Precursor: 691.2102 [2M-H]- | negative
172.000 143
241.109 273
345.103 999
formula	C16H18N4O3S
smiles	C1CSCC(C(=O)OCC)N1C(=O)c1cccc(-c2ncn[nH]2)c1
instrument	Bruker timsTOF Pro 2
collision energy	20/40/60 eV combined
ccs	254.8
